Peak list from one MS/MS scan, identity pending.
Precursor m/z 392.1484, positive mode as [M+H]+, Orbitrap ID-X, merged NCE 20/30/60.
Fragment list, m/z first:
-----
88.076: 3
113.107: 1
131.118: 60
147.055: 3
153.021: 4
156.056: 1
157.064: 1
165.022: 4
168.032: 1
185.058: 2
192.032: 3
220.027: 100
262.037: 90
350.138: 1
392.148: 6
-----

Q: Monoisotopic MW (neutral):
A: 391.1411
Q: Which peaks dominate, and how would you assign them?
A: 262.037 C12H9ClN3O2+; 220.027 C10H7ClN3O+; 131.118 C6H15N2O+
Q: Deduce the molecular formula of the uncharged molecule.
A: C18H22ClN5O3
Q: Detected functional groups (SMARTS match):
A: amide, alcohol, tertiary amine, benzene ring, piperazine, pyrazole, aryl chloride
Q: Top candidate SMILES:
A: O=C(c1cnn(-c2ccccc2Cl)c1NC(C)=O)N1CCN(CCO)CC1
